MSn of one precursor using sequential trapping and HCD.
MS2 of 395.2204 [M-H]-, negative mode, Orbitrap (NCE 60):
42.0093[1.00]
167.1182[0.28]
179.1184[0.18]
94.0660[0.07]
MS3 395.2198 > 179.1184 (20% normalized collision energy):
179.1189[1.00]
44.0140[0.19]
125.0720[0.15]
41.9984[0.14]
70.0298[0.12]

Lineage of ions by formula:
C21H27N6O2- -(C11H12N4O)-> C10H15N2O-
FORMULA: C21H28N6O2
SMILES: C1Cc2nnnn2CCC1C(=O)NC1CCN(C(=O)CCc2ccccc2)CC1
